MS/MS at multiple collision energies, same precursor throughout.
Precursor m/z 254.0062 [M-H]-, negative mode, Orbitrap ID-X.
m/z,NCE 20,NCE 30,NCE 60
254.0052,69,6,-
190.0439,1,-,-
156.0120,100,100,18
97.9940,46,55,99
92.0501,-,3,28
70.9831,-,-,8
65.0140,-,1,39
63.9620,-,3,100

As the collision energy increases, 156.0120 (C6H6NO2S-) gives way to 63.9620 (O2S-) as the dominant ion.
- What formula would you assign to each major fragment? 156.0120 C6H6NO2S-; 97.9940 C3H2N2S-; 92.0501 C6H6N-; 63.9620 O2S-
- Assigned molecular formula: C9H9N3O2S2
- Which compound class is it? Benzenesulfonamides
- SMILES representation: Nc1ccc(S(=O)(=O)Nc2nccs2)cc1
- Name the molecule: sulfathiazole
